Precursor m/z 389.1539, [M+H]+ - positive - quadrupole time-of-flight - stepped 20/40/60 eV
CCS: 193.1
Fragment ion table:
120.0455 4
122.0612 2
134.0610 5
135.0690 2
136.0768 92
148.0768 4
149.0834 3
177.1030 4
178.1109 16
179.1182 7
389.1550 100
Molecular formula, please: C20H24N2O4S. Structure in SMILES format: CC1(C)Cc2cccc(S(=O)(=O)N3CCN(c4ccccc4O)CC3)c2O1.
